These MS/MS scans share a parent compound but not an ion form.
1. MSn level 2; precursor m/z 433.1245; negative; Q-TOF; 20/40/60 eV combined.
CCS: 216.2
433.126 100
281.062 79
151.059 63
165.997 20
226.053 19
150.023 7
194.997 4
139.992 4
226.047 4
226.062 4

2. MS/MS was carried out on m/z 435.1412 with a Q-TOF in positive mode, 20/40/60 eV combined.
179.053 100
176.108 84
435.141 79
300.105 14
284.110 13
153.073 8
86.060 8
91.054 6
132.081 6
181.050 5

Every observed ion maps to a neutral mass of 434.1318 from 433.1245 as [M-H]-, 434.1339 from 435.1412 as [M+H]+.
Question: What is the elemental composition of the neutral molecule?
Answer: C21H26N2O4S2
Question: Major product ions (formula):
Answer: from the [M-H]- precursor, 226.053 C10H12NO3S-, 165.997 C7H4NO2S-, 151.059 C9H11S-, 150.023 C4H8NO3S-, 139.992 C6H4O2S-
Question: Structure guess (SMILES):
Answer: O=C(NCc1ccc(S(=O)(=O)N2CCOCC2)cc1)c1cc2c(s1)CCCCC2
